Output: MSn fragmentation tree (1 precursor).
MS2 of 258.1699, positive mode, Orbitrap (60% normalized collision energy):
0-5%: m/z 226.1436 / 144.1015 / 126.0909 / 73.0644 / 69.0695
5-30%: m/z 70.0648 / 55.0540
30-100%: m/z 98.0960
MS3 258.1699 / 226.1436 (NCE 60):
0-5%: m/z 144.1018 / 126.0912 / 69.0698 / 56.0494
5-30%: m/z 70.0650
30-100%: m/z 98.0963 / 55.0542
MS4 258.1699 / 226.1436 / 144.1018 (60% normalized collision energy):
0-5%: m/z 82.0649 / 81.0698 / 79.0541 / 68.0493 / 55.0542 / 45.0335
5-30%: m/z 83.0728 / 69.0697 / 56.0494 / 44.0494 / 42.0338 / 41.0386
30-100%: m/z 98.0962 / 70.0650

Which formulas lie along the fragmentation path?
C13H24NO4+, minus CH4O gives C12H20NO3+, minus C5H6O gives C7H14NO2+
Q: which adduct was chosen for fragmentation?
[M+H]+
Provide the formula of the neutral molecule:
C13H23NO4
SMILES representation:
COC(C)CCC(=O)N1CCCC(C)(C(=O)O)C1
